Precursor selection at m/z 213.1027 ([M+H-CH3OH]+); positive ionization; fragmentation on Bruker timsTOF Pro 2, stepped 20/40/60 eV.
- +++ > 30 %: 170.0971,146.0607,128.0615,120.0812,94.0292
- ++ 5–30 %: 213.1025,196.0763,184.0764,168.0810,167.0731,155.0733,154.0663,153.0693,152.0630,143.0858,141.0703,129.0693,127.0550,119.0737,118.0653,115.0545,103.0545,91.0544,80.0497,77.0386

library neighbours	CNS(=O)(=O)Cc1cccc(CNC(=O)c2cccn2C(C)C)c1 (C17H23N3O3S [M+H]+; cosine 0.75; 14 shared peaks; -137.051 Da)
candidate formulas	C14H16N2O2 (+1.9 ppm), C9H19F3N2S (-1.9 ppm), C9H16F4N2O (+7.2 ppm), C7H13FN8O (+8.2 ppm); 12 CHNOPSFCl formulas within 10 ppm
formula	C14H16N2O2
fragments	146.0607 C9H8NO+, 120.0812 C8H10N+, 94.0292 C5H4NO+
smiles	COCc1cccc(CNC(=O)c2ccc[nH]2)c1
